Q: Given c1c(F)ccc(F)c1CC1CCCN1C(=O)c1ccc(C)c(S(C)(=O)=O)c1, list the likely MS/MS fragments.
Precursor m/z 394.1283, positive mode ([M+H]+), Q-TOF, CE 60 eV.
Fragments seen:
major: 197.0273 [C9H9O3S+]	127.0359 [C7H5F2+]. moderate: 169.0324	154.0085	153.0518 [C9H7F2+]	123.0271	122.0368	121.0650 [C8H9O+]	118.0418 [C8H6O+]	94.0416 [C6H6O+]	91.0546 [C7H7+]	90.0472	79.0548	77.0395. minor: 120.0567 [C8H8O+]	93.0342.
CCS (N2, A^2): 188.1
